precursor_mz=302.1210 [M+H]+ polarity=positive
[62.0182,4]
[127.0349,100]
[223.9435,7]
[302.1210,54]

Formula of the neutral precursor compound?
C15H13F2N5
Report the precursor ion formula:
C15H14F2N5+
Rings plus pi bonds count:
11
Annotated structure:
Fc1cccc(F)c1CNc1ncnc2c1ncn2C1CC1
Identified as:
9-cyclopropyl-N-[(2,6-difluorophenyl)methyl]-9H-purin-6-amine
MS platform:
Orbitrap ID-X
Which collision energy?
stepped or merged NCE 20/45/60
